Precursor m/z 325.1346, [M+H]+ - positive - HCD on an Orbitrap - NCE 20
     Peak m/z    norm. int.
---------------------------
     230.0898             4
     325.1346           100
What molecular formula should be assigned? C19H17FN2O2
Formula, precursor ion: C19H18FN2O2+
